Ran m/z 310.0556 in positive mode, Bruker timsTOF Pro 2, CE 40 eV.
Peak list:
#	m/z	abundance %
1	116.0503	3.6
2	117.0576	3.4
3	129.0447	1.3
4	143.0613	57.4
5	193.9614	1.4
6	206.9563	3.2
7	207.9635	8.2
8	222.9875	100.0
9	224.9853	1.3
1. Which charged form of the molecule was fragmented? [M+H]+
2. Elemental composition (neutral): C13H16BrN3O
3. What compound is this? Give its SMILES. CC(C)NC(=O)CN(C)c1ccc(C#N)cc1Br
4. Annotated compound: 2-[(2-bromo-4-cyanophenyl)(methyl)amino]-N-(propan-2-yl)acetamide
